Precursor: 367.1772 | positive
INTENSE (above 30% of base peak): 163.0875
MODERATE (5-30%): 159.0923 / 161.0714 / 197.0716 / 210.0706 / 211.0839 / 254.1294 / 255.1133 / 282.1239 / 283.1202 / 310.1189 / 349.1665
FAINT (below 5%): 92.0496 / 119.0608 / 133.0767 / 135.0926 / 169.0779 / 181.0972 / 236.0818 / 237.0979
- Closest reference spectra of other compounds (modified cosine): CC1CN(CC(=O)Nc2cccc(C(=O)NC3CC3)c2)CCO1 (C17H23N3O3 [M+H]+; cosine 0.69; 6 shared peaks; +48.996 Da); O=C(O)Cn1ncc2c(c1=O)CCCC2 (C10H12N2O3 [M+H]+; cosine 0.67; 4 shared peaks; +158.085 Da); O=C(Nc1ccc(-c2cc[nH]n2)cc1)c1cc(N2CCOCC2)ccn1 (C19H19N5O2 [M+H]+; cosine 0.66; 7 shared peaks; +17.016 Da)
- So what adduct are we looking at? [M+H]+
- Formula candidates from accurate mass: C9H25ClF2N8O3 (-1.9 ppm), C20H22N4O3 (+2.0 ppm), C15H23ClN8O (+4.3 ppm), C17H32Cl2N2S (+9.8 ppm); 66 CHNOPSFCl formulas within 10 ppm
- Molecular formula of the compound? C20H22N4O3
- Structure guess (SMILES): O=C(NC1CC1)c1cccc(NC(=O)c2cc(N3CCOCC3)ccn2)c1
- Which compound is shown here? N-[3-(cyclopropylcarbamoyl)phenyl]-4-(morpholin-4-yl)pyridine-2-carboxamide
- MS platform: Bruker timsTOF Pro 2
- CE: 40 eV
- CCS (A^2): 187.3
